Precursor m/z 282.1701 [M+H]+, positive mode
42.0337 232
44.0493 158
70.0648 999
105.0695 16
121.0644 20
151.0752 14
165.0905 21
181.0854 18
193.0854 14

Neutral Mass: 281.1627
Formula: C15H23NO4
Rdbe: 5
Groups: alcohol; methoxy; tertiary amine; benzene ring; piperidine
Smiles: COc1cc(OC)c(C2CCN(C)CC2O)c(OC)c1
Name: 1-methyl-4-(2,4,6-trimethoxyphenyl)piperidin-3-ol
Instrument: Orbitrap ID-X
Collision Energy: 60% (normalized)
